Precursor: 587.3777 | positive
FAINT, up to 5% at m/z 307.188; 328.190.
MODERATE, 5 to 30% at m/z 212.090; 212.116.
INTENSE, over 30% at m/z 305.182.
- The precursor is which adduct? [2M+Na]+
- Suggest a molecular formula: C15H26N2O3
- Instrument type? Bruker timsTOF Pro 2
- CE: 60 eV
- CCS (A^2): 248.2
